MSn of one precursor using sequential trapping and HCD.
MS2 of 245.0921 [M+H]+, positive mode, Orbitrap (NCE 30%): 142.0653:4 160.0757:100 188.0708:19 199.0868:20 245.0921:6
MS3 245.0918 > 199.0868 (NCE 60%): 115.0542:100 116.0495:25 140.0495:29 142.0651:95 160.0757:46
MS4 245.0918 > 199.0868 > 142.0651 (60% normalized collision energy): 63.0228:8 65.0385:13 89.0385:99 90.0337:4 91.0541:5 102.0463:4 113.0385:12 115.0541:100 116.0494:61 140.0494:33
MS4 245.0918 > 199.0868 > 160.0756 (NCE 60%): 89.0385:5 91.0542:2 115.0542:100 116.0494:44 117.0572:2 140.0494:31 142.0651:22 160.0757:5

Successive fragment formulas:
C13H13N2O3+ -(CH2O2)-> C12H11N2O+ -(C2H3NO)-> C10H8N+
C13H13N2O3+ -(CH2O2)-> C12H11N2O+ -(C2HN)-> C10H10NO+
Determine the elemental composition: C13H12N2O3
Predicted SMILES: Cc1cc(C(=O)NCC(=O)O)nc2ccccc12
